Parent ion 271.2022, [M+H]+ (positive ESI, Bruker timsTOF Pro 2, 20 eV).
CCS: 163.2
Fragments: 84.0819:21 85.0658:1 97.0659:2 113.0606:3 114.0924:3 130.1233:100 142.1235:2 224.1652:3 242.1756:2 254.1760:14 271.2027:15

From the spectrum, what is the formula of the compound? C14H26N2O3
Putative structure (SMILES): CCOC1CCCN(C(=O)C2(CN)CCOCC2)C1
Assigned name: 1-[4-(3-ethoxypiperidine-1-carbonyl)oxan-4-yl]methanamine
